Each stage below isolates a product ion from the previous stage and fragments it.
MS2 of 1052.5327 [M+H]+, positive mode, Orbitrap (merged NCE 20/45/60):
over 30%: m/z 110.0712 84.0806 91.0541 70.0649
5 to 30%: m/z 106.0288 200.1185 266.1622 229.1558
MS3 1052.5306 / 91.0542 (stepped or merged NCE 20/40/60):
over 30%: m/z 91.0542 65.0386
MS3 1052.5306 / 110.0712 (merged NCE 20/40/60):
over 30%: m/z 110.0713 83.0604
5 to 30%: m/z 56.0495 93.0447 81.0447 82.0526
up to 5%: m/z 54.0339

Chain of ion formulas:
C52H70N13O11+, minus C45H63N13O11 gives C7H7+
Empirical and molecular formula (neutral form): C52H69N13O11. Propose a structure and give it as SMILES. C(c1ccc(O)cc1)C(NC(=O)c1cccnc1)C(=O)NC(CCCCNC(=O)C(CCCN=C(N)N)NC(=O)OCc1ccccc1)C(=O)NC(Cc1cnc[nH]1)C(=O)N1CCCC1C(=O)NC(C(=O)O)C(C)CC.
